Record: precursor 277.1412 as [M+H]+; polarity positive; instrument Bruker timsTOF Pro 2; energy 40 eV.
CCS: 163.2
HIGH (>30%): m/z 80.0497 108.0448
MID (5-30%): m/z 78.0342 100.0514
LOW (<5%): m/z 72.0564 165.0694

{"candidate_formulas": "C12H16N6O2 (+1.6 ppm), C9H20ClF3N4 (+3.9 ppm), C13H25O2PS (+9.5 ppm); 20 CHNOPSFCl formulas within 10 ppm", "formula": "C12H16N6O2", "precursor_ion": "C12H17N6O2+", "name": "N-{[2-(propan-2-yloxy)pyridin-3-yl]methyl}-2-(1H-1,2,3,4-tetrazol-1-yl)acetamide", "smiles": "CC(C)Oc1ncccc1CNC(=O)Cn1cnnn1"}
